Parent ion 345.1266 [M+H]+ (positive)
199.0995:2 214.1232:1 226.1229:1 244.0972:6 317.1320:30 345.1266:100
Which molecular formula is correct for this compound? C18H20N2O3S
Major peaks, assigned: 317.1320 C17H21N2O2S+
What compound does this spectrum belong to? 4-(2-cyclopropyl-6-methoxyquinoline-4-carbonyl)-1lambda4-thiomorpholin-1-one
Report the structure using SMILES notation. COc1ccc2nc(C3CC3)cc(C(=O)N3CC[S+]([O-])CC3)c2c1
Instrument: Orbitrap ID-X
Which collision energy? 20% (normalized)
